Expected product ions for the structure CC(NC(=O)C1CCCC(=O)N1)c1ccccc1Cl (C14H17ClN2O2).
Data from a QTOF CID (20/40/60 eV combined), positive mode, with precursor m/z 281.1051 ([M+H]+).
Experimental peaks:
281.1057 -> 5 "C14H18ClN2O2+", 143.0820 -> 68 "C6H11N2O2+", 139.0314 -> 100 "C8H8Cl+", 103.0544 -> 88 "C8H7+", 98.0601 -> 65 "C5H8NO+"
77.0387 -> 40 "C6H5+", 70.0651 -> 4 "C4H8N+"
Ion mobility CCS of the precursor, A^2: 169.9
